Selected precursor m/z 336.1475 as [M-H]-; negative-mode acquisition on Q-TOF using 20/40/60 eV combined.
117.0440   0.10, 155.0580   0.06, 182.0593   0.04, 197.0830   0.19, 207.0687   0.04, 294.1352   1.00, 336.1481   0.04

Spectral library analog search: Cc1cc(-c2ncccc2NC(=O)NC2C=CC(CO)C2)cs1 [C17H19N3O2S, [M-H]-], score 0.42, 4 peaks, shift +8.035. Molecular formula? C18H19N5O2. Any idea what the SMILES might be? CC(=O)N1CCCC1C(=O)Nc1cc(C)n(-c2cccc(C#N)c2)n1.
